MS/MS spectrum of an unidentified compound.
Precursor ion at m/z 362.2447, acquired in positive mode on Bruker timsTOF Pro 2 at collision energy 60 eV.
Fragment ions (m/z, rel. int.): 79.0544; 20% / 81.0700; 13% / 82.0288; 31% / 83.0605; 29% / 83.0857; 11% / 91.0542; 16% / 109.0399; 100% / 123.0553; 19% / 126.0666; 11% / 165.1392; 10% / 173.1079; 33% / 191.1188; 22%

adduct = [M+H]+
formula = C20H31N3O3
smiles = Cn1cc(C(=O)NC2CCOC3(CCOCC3)C2)c(C2CCCCC2)n1
